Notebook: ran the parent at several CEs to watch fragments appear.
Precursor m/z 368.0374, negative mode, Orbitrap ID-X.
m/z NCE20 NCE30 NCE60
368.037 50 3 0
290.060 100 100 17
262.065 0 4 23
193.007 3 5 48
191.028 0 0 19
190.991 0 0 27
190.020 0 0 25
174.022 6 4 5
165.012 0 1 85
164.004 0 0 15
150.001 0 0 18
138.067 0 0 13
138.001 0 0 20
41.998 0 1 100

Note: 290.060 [C13H12N3O3S-] is the top peak at low CE, replaced by 41.998 [CNO-] once the energy is high.
Adduct	[M-H]-
Fragments	290.060 C13H12N3O3S-; 262.065 C12H12N3O2S-; 193.007 C8H5N2O2S-; 191.028 C9H7N2OS-; 190.991 C8H3N2O2S-; 165.012 C7H5N2OS-; 164.004 C7H4N2OS-; 150.001 C7H4NOS-
Formula	C14H15N3O5S2
Smiles	CS(=O)(=O)N1CCCC1C(=O)Nc1nc2cc3c(cc2s1)OCO3
